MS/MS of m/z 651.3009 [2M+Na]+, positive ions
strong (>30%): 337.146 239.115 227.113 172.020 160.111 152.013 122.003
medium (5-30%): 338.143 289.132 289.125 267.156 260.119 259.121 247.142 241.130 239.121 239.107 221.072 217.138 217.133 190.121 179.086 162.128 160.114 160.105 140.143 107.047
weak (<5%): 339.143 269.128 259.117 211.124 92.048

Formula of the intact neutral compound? C14H20F2N4O2. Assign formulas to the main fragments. 260.119 C14H15FN3O+, 259.117 C11H16N4NaO2+, 160.111 C9H15NNa+, 140.143 C9H18N+, 92.048 C6H6N+. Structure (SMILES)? O=C(c1cn(C(F)(F)CO)nn1)N1CCCC1C1CCCC1. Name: 2-[4-(2-cyclopentylpyrrolidine-1-carbonyl)-1H-1,2,3-triazol-1-yl]-2,2-difluoroethan-1-ol. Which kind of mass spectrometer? Bruker timsTOF Pro 2. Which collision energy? 60 eV. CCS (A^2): 256.2.
